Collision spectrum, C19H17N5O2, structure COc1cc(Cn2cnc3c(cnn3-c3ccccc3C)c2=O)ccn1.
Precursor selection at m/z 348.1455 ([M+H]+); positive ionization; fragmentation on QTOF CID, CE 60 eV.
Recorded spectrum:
strong, above 30% of base peak: 91.043, 123.068 | medium, 5-30%: 80.050, 93.057, 94.065, 108.045, 117.051, 128.050, 130.066, 134.048, 143.061, 155.061, 170.073, 171.068, 182.072, 198.070, 200.083, 210.067, 225.077
